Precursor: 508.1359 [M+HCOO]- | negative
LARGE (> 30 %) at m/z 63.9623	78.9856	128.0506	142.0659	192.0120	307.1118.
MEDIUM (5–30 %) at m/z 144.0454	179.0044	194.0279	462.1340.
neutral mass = 463.1377
formula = C22H23F2N3O4S
smiles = c1cccc2c(S(=O)(=O)CC(=O)Nc3ccc(F)cc3F)cn(CC(=O)N(CC)CC)c12
instrument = Orbitrap ID-X, MSn scans merged into one pseudo-MS2
collision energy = merged NCE 20/30/40/60
